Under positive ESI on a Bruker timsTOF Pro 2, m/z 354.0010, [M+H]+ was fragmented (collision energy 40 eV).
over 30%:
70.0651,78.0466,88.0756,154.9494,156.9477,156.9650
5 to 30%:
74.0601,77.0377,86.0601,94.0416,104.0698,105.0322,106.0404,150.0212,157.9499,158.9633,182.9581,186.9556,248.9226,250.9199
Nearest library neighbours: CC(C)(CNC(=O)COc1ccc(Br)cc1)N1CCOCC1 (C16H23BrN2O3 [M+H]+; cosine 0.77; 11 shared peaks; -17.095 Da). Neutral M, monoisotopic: 352.9933. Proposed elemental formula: C11H16BrNO5S. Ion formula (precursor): C11H17BrNO5S+. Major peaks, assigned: 156.9650 C6H6Br+; 154.9494 C6H4Br+; 88.0756 C4H10NO+; 78.0466 C6H6+; 70.0651 C4H8N+. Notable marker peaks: 77.0377 = phenyl. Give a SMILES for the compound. COc1ccc(Br)cc1S(=O)(=O)N(CCO)CCO. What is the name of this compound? 5-bromo-N,N-bis(2-hydroxyethyl)-2-methoxybenzene-1-sulfonamide.
